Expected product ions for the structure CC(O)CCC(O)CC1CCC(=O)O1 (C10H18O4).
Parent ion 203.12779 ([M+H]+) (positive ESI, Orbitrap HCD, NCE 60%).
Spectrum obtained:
79.05393[1.00] "C6H7+"
67.05396[0.97] "C5H7+"
57.06969[0.70] "C4H9+"
85.06446[0.62] "C5H9O+"
91.05395[0.52] "C7H7+"
43.01775[0.39] "C2H3O+"
55.05404[0.38] "C4H7+"
41.03851[0.34] "C3H5+"
